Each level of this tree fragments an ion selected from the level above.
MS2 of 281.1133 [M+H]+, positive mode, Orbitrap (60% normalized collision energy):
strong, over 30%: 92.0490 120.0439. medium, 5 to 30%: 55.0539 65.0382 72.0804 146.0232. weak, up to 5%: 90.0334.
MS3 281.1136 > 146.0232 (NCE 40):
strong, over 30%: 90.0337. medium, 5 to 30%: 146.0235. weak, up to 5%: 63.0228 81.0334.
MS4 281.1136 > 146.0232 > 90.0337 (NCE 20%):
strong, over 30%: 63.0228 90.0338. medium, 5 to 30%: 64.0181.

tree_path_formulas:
C13H17N2O5+ -(C5H13NO3)-> C8H4NO2+ -(C2O2)-> C6H4N+
Question: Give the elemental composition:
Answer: C13H16N2O5
Question: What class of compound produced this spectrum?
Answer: Organic acids and derivatives > Carboxylic acids and derivatives > Amino acids, peptides, and analogues
Question: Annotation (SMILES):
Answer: CC(C)C(NC(=O)Nc1ccccc1C(=O)O)C(=O)O
